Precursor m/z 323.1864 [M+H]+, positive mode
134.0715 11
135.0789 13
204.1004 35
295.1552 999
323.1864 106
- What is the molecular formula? C19H22N4O
- Ion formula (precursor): C19H23N4O+
- Putative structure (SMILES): O=C1CN(c2cc(C3CCC3)ncn2)CCN1Cc1ccccc1
- What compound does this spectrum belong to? 1-Benzyl-4-(6-cyclobutylpyrimidin-4-yl)piperazin-2-one
- Instrument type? Orbitrap ID-X
- Which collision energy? NCE 45%
